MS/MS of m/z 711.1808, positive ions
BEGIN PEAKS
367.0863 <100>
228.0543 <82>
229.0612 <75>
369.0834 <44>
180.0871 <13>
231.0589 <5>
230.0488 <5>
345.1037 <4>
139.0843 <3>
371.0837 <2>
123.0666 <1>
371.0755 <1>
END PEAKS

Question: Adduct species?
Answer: [2M+Na]+
Question: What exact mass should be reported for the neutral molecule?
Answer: 344.0961
Question: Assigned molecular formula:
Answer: C15H21ClN2O3S
Question: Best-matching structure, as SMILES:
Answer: CC(NC(=O)CS(=O)C(C)c1ccccc1Cl)C(=O)N(C)C
Question: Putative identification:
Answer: 2-{2-[1-(2-chlorophenyl)ethanesulfinyl]acetamido}-N,N-dimethylpropanamide
Question: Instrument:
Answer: Bruker timsTOF Pro 2
Question: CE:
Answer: 20/40/60 eV combined
Question: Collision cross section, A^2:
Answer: 255.8
